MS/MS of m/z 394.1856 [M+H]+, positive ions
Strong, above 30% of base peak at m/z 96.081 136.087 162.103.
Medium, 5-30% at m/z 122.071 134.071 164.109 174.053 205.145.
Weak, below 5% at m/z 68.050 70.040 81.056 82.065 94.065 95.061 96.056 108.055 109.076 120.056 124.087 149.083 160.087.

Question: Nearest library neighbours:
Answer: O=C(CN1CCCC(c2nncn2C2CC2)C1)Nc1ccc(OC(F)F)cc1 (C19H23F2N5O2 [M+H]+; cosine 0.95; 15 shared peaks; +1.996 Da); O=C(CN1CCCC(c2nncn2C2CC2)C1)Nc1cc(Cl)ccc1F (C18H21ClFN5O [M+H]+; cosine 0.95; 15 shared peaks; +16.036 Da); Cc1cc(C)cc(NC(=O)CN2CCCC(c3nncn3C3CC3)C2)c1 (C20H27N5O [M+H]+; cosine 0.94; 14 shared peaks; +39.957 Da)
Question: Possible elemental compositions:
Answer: C13H30ClF2N5O2S (+1.6 ppm), C19H22F3N5O (+1.7 ppm), C19H28ClN5S (+7.4 ppm); 81 CHNOPSFCl formulas within 10 ppm
Question: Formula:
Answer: C19H22F3N5O
Question: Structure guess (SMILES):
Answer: O=C(CN1CCCC(c2nncn2C2CC2)C1)Nc1cccc(C(F)(F)F)c1
Question: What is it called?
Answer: 2-[3-(4-cyclopropyl-4H-1,2,4-triazol-3-yl)piperidin-1-yl]-N-[3-(trifluoromethyl)phenyl]acetamide
Question: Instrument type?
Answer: Bruker timsTOF Pro 2
Question: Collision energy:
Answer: 60 eV
Question: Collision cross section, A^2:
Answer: 195.2
